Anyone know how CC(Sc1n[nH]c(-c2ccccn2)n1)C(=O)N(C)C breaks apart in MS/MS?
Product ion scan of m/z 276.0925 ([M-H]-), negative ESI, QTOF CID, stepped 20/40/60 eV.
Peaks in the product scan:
abundant, over 30%: 231.0342 177.0242 176.0156 | less abundant, 5 to 30%: 276.0921 203.0397 148.0097 145.0518 | low abundance, up to 5%: 232.0309
Collision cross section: 248.0
